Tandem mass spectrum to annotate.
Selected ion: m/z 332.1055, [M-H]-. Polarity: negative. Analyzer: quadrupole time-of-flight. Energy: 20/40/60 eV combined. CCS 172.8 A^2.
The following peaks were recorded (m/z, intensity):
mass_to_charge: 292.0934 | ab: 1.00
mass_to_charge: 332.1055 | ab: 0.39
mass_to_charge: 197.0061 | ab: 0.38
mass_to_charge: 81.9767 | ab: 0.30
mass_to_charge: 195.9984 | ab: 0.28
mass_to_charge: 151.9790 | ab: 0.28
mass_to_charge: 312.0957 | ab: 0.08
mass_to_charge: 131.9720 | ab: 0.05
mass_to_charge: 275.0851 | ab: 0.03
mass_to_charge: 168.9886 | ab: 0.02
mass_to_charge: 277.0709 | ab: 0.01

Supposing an [M-H]- ion, M works out to 332.1055 + 1.0073 = 333.1128 Da.
Formula: C14H18F3N3OS, +1.5 ppm, RDBE 6 (one of 68 candidates at 10 ppm).
Taking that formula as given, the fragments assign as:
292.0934 C14H15FN3OS-, loss of F2H2
195.9984 C7H3FN3OS-, loss of C7H14F2
151.9790 C4HF3NS-, loss of C10H16N2O
131.9720 C4F2NS-, loss of C10H17FN2O
Fragments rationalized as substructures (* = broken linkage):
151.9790 *c1nc(C(F)(F)F)cs1
The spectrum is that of 1-[(cyclohex-3-en-1-yl)methyl]-3-methyl-3-{[4-(trifluoromethyl)-1,3-thiazol-2-yl]methyl}urea, C14H18F3N3OS, SMILES CN(Cc1nc(C(F)(F)F)cs1)C(=O)NCC1CC=CCC1.
